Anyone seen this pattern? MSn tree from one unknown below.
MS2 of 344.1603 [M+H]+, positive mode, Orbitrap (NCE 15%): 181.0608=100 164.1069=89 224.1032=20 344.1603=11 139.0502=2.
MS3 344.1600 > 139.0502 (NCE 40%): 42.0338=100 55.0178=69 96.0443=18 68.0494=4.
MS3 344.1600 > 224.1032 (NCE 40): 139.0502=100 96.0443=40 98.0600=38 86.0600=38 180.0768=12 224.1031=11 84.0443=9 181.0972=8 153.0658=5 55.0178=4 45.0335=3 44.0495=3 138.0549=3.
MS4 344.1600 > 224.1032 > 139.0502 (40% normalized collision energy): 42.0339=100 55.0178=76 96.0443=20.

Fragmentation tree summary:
C18H22N3O4+ -(C12H15NO2)-> C6H7N2O2+
C18H22N3O4+ -(C8H8O)-> C10H14N3O3+ -(C4H7NO)-> C6H7N2O2+
1. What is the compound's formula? C18H21N3O4
2. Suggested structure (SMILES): Cc1[nH]c(=O)[nH]c(=O)c1CCC(=O)N1CCOCC1c1ccccc1
3. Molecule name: 6-methyl-5-[3-oxo-3-(3-phenylmorpholin-4-yl)propyl]-1,2,3,4-tetrahydropyrimidine-2,4-dione
